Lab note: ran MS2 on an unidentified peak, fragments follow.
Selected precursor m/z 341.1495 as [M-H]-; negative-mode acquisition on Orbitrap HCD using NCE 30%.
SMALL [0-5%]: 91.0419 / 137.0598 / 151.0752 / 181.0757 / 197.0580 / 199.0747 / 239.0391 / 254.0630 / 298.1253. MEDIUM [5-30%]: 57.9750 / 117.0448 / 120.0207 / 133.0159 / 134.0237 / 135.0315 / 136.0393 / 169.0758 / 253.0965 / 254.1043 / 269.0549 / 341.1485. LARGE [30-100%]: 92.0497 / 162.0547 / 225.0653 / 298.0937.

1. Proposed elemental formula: C19H22N2O4
2. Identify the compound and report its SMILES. CCOc1cc(C=NNc2ccccc2C(=O)O)ccc1OC(C)C
